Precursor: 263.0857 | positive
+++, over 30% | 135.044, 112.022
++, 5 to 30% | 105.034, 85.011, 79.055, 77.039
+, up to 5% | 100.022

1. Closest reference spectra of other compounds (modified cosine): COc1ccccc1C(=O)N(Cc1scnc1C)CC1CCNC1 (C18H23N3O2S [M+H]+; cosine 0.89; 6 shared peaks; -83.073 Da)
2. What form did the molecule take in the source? [M+H]+
3. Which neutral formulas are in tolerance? C7H13F3N2O5 (+2.9 ppm), C13H14N2O2S (+3.1 ppm), C15H15ClO2 (+9.0 ppm); 33 CHNOPSFCl formulas within 10 ppm
4. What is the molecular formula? C13H14N2O2S
5. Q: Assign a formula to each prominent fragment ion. 135.044 C8H7O2+, 112.022 C5H6NS+, 77.039 C6H5+
6. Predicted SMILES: Cc1ncsc1CNCc1cccc2c1OCO2
7. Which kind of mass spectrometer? Bruker timsTOF Pro 2
8. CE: 40 eV
